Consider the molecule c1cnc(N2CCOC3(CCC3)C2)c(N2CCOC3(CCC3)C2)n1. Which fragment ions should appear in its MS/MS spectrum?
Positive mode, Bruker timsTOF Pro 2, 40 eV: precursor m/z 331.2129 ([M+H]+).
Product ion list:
mz,intensity,formula
122.0695,56,
135.0673,73,C6H7N4+
163.0981,95,C8H11N4+
176.1086,55,
178.0945,65,
201.1138,57,C11H13N4+
203.0932,96,C10H11N4O+
219.1244,60,C11H15N4O+
303.1817,100,C16H23N4O2+
331.2133,64,C18H27N4O2+
